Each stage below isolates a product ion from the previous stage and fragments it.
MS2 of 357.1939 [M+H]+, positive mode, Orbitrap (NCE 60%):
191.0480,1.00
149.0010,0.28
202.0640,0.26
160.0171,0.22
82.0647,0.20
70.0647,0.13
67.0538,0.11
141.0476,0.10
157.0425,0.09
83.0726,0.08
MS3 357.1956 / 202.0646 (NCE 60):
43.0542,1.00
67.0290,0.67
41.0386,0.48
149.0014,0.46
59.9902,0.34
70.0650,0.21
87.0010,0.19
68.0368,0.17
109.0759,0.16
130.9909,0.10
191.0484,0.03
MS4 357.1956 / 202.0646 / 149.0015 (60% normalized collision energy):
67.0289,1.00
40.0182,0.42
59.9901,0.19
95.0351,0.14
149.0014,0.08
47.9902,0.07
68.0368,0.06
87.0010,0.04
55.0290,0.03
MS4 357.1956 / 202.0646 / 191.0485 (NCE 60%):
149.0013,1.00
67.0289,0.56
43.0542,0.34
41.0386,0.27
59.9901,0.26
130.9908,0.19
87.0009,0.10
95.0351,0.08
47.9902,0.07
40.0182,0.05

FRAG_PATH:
C16H29N4O3S+, minus C9H17NO gives C7H12N3O2S+
formula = C16H28N4O3S
name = N-(BUTAN-2-YL)-1-{[1-(PROPAN-2-YL)-1H-IMIDAZOL-4-YL]SULFONYL}PIPERIDINE-4-CARBOXAMIDE
smiles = CCC(C)NC(=O)C1CCN(S(=O)(=O)c2cn(C(C)C)cn2)CC1
